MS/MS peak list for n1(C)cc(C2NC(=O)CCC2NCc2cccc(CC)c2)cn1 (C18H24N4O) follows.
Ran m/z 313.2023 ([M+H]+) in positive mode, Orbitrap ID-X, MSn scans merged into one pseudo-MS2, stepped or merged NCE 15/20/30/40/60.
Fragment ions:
# Mass,Intensity
51.023,0.02
65.039,0.11
77.039,0.07
78.046,0.17
79.054,0.04
91.054,0.31
95.049,0.08
95.060,0.02
103.054,0.14
104.062,0.15
115.054,0.03
117.070,0.07
119.085,1.00
148.087,0.03
177.090,0.03
190.097,0.05
194.116,0.04
213.139,0.06
296.176,0.48
313.202,0.10
